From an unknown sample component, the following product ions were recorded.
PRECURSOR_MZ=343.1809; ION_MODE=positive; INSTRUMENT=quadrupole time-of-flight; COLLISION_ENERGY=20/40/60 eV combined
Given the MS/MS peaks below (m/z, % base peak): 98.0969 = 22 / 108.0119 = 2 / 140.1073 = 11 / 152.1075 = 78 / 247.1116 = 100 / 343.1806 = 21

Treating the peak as [M+H]+ leaves a neutral of 343.1809 - 1.0073 = 342.1736 Da.
Accurate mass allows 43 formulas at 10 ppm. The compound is C15H26N4O3S (+3.1 ppm, 5 rings plus double bonds).
Explaining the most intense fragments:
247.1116 C10H19N2O3S+, loss of C5H8N2
152.1075 C9H14NO+, loss of C6H13N3O2S
140.1073 C8H14NO+, loss of C7H13N3O2S
98.0969 C6H12N+, loss of C9H15N3O3S
Here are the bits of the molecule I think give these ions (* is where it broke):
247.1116 *CC1CCCCN1C(=O)CCNS(C)(=O)=O
152.1075 *CCC(=O)N1CCCCC1C*
98.0969 *CC1CCCCN1*
Final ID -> Cc1cc(C)n(CC2CCCCN2C(=O)CCNS(C)(=O)=O)n1 | C15H26N4O3S
